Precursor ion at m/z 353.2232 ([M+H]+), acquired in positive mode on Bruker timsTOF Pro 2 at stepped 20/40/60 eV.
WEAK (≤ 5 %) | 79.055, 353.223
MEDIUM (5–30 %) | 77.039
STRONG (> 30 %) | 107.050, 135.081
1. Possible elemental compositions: C22H28N2O2 (+2.4 ppm), C16H30F2N2O4 (-4.1 ppm), C14H33ClN6S (-4.7 ppm); 30 CHNOPSFCl formulas within 10 ppm
2. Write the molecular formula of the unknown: C22H28N2O2
3. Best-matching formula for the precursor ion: C22H29N2O2+
4. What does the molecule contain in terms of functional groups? amide; tertiary amine; benzene ring
5. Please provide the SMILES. CCOc1ccc(CN(C)CC(=O)NC2CCCc3ccccc32)cc1
